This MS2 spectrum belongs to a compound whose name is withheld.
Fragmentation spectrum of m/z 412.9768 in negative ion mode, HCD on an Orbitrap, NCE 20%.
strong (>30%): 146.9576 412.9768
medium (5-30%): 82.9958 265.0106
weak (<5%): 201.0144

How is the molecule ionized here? [M-H]-. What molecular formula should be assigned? C15H14N2O4S4. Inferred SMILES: Cc1cccc(NS(=O)(=O)c2cccs2)c1NS(=O)(=O)c1cccs1.
